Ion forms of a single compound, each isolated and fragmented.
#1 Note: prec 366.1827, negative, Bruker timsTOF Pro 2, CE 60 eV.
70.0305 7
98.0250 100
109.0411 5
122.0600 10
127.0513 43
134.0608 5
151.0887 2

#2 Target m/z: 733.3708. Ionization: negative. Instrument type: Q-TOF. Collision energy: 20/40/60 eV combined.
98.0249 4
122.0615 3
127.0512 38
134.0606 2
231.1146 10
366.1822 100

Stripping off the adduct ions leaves 367.1900 from 366.1827 as [M-H]-, 367.1890 from 733.3708 as [2M-H]-.
Formula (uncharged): C21H25N3O3. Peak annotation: from the [M-H]- precursor, 127.0513 C5H7N2O2-; 122.0600 C7H8NO-; 109.0411 C5H5N2O-; 98.0250 C4H4NO2-; 70.0305 C3H4NO-. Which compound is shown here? N-[(4,6-dimethyl-2-oxo-1,2-dihydropyridin-3-yl)methyl]-5-oxo-1-(2-phenylethyl)pyrrolidine-3-carboxamide. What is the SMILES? c1cccc(CCN2CC(C(=O)NCc3c(C)cc(C)[nH]c3=O)CC2=O)c1.
